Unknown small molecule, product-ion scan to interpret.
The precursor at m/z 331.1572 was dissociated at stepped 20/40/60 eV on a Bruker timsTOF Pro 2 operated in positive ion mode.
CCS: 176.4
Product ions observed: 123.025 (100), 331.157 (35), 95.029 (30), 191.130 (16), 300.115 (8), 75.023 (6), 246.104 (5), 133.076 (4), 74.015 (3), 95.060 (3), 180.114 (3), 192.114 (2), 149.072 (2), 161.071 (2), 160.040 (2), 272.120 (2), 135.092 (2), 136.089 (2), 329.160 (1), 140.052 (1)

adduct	[M+H]+
neutral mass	330.1492
precursor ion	C17H20FN4O2+
fragments	300.115 C16H15FN3O2+, 246.104 C13H13FN3O+, 123.025 C7H4FO+, 95.029 C6H4F+, 75.023 C6H3+
neutral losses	CH5N (methylamine) to 300.115
formula	C17H19FN4O2
smiles	CNC(=O)C1CN(C(=O)c2ccccc2F)CC1c1cnn(C)c1
